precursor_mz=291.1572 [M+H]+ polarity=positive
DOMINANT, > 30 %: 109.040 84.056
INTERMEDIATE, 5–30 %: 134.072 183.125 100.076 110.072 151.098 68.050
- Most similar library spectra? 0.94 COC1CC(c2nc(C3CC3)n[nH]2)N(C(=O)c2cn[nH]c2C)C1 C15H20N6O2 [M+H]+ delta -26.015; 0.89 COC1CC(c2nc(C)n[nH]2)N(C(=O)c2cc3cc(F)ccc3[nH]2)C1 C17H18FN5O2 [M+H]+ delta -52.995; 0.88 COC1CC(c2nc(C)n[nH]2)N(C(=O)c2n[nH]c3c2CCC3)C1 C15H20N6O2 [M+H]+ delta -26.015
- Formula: C13H18N6O2
- Major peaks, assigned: 183.125 C8H15N4O+; 134.072 C7H8N3+; 109.040 C5H5N2O+; 100.076 C5H10NO+; 84.056 C3H6N3+
- Structure, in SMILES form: COC1CC(c2nc(C)n[nH]2)N(C(=O)c2cn[nH]c2C)C1
- Any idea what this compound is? 5-[(2S,4R)-4-methoxy-1-(5-methyl-1H-pyrazole-4-carbonyl)pyrrolidin-2-yl]-3-methyl-1H-1,2,4-triazole
- Instrument: Bruker timsTOF Pro 2
- CE: 40 eV
